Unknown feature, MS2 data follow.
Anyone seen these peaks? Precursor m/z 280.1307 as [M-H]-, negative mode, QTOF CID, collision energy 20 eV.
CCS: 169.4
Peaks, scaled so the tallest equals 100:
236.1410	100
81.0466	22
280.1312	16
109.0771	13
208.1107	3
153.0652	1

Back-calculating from [M-H]-, 280.1307 + 1.0073 yields a neutral mass of 281.1380 Da.
Mass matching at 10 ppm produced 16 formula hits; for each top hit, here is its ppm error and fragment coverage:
C13H19N3O4 +1.5 ppm, 99%
C10H20FN3O5 -2.6 ppm, 100%
C11H24NO5P -4.4 ppm, 100%
C8H20ClN7O2 +4.5 ppm, 100%
C12H22F2NO2P +8.4 ppm, 98%
Coverage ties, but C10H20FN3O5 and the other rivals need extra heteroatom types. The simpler C13H19N3O4 is right (+1.5 ppm; RDBE 6).
Fragments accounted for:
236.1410 C12H18N3O2-, loss of carbon dioxide (CO2)
208.1107 C10H14N3O2-, loss of C3H4O2
109.0771 C6H9N2-, loss of C7H9NO4
81.0466 C4H5N2-, loss of C9H13NO4
Possible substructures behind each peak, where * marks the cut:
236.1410 *CC1COCCN1C(=O)c1cc(C)nn1CC
109.0771 *c1cc(C)nn1CC
81.0466 *c1cc(C)nn1*
Name: 2-[4-(1-ethyl-3-methyl-1H-pyrazole-5-carbonyl)morpholin-3-yl]acetic acid; Formula: C13H19N3O4; SMILES: CCn1nc(C)cc1C(=O)N1CCOCC1CC(=O)O
